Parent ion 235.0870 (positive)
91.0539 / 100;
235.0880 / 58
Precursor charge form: [M+H-H2O]+
What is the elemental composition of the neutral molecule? C15H12N2O2
For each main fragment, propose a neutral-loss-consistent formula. 91.0539 C7H7+
Motif-indicating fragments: 91.0539 = benzyl/tropylium
What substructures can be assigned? carboxylic acid; benzene ring; pyrazole
Can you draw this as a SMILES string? O=C(O)c1nn(Cc2ccccc2)c2ccccc12
Title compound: 1-Benzyl-1H-indazole-3-carboxylic acid
Instrument: Orbitrap ID-X
Which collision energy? merged NCE 20/45/60
